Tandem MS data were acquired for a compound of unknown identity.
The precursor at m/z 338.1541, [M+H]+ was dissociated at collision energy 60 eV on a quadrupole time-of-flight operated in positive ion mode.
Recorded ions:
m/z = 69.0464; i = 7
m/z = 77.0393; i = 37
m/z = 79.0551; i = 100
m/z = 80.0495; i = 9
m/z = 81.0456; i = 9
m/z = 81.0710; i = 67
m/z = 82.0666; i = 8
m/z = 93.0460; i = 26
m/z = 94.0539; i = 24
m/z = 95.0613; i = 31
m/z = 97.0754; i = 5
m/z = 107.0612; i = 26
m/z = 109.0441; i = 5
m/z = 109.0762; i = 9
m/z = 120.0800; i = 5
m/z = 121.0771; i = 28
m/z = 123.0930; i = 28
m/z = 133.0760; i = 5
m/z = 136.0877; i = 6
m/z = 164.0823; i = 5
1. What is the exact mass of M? 337.1460
2. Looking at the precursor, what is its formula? C16H24N3O3S+
3. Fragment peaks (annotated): 123.0930 C7H11N2+, 121.0771 C7H9N2+, 107.0612 C6H7N2+, 95.0613 C5H7N2+, 93.0460 C5H5N2+, 81.0710 C6H9+, 79.0551 C6H7+, 77.0393 C6H5+
4. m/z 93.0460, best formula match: C5H5N2+
5. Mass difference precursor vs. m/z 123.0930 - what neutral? C9H13NO3S
6. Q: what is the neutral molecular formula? C16H23N3O3S
7. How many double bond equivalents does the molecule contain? 7
8. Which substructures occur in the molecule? amide; pyrazole
9. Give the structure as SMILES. CCn1cc(C2CS(=O)(=O)CCN2C(=O)C2CC2C2CC2)cn1
